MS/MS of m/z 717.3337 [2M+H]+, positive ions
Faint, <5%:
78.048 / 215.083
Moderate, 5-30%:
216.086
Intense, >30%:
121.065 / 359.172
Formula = C18H22N4O4
Fragments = 359.172 C18H23N4O4+, 215.083 C12H11N2O2+, 121.065 C8H9O+
Smiles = COc1ccc(Cn2cc(C(=O)N3CCOC(CC(N)=O)C3)cn2)cc1
Instrument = Bruker timsTOF Pro 2
Collision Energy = stepped 20/40/60 eV
Ccs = 241.4
